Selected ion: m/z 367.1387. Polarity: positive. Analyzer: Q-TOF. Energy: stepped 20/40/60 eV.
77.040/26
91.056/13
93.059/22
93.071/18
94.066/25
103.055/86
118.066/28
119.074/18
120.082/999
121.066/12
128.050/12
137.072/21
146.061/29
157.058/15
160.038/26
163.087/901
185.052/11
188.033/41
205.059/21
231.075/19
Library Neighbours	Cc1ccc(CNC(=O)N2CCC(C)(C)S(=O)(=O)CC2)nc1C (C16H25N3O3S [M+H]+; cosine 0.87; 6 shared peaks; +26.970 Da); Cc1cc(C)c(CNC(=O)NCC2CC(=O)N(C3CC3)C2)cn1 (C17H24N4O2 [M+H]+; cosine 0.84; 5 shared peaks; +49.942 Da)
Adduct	[M+H]+
Candidate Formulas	C12H23N4O7P (+2.7 ppm), C17H17F3N4O2 (+2.9 ppm), C20H16F2N4O (+6.0 ppm), C17H23ClN4OS (+9.1 ppm); 100 CHNOPSFCl formulas within 10 ppm
Formula	C17H17F3N4O2
Fragments	188.033 C8H5F3NO+
Rdbe	10
Smiles	Cc1nc(C(F)(F)F)ccc1C(=O)NC(C)c1ccc(NC(N)=O)cc1
